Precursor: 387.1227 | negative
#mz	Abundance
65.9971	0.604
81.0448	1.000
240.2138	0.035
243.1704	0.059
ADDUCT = [M-H]-
FORMULA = C19H21ClN4O3
PRECURSOR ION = C19H20ClN4O3-
FRAGMENTS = 81.0448 C4H5N2-; 65.9971 C3NO-
SMILES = CCC(CNC(=O)c1cc(Cn2cc(C)cn2)on1)Oc1ccccc1Cl
INSTRUMENT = Bruker timsTOF Pro 2
COLLISION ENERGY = 60 eV
CCS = 206.6
